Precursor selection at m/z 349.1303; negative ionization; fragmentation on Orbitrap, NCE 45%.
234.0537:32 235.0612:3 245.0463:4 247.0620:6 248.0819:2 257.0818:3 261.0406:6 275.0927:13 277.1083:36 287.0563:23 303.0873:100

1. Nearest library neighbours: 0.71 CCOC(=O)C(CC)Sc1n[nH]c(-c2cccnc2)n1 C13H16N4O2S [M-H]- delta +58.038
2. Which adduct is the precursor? [M-H]-
3. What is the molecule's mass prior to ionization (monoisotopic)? 350.1379
4. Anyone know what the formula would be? C19H18N4O3
5. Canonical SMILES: c12c(C(=O)OCC)c[nH]c1ncnc2-c1cccc(NC(=O)C(=C)C)c1
6. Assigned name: JAK3-IN-6
